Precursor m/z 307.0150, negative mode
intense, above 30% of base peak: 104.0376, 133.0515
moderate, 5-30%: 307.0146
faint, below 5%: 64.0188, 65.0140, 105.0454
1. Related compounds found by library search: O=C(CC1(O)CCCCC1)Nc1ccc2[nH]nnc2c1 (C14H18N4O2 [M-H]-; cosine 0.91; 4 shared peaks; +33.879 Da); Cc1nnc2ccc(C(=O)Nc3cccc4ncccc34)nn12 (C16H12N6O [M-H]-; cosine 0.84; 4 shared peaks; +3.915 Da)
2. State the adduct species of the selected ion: [M-H]-
3. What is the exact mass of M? 308.0232
4. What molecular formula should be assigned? C13H10Cl2N4O
5. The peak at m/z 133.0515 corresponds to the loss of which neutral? C7H4Cl2O
6. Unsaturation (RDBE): 10
7. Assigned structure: Oc1c(Cl)cc(Cl)cc1CNc1ccc2n[nH]nc2c1
8. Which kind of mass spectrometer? Orbitrap ID-X
9. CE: NCE 20/30/60 merged
